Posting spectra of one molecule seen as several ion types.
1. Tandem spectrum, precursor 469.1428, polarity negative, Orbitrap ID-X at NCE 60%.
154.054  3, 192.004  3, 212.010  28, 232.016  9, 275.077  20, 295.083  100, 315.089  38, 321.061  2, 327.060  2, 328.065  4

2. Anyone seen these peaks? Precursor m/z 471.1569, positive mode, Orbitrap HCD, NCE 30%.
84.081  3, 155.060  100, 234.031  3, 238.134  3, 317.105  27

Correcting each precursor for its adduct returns 470.1501 from 469.1428 as [M-H]-; 470.1496 from 471.1569 as [M+H]+.
formula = C23H21F3N6S
fragments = from the [M-H]- precursor, 315.089 C13H14F3N4S-, 295.083 C13H13F2N4S-, 275.077 C13H12FN4S-, 232.016 C8H5F3N3S-, 212.010 C8H4F2N3S-
class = Organoheterocyclic compounds > Thienopyrimidines
smiles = N#Cc1cc2cc(CN3CCC(Nc4ncnc5sc(CC(F)(F)F)cc45)CC3)ccc2[nH]1
